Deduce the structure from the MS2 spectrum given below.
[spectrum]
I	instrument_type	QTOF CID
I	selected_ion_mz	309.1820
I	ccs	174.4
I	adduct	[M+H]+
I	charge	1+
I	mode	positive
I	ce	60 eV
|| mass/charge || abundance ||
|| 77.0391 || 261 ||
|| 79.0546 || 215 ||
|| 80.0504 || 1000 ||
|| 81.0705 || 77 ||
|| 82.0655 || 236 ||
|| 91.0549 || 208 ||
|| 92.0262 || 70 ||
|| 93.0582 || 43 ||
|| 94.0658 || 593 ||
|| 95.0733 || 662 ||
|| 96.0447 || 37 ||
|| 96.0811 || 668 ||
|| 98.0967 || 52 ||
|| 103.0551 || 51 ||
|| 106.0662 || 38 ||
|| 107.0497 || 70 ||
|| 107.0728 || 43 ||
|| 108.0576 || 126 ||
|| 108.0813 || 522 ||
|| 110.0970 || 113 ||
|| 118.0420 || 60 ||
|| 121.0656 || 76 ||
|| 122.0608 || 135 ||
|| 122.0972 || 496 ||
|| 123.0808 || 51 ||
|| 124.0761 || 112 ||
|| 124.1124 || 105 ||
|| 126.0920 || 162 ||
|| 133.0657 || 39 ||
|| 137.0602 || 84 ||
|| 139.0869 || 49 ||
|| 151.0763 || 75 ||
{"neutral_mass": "308.1736", "precursor_ion": "C16H25N2O4+", "fragments": "96.0811 C6H10N+; 95.0733 C6H9N+; 80.0504 C5H6N+", "diagnostic_ions": "77.0391 = phenyl", "formula": "C16H24N2O4", "groups": "amide; alcohol; methoxy; tertiary amine; benzene ring; piperidine", "smiles": "C1N(CCOc2cccc(OC)c2)CCCC1(O)CC(N)=O"}
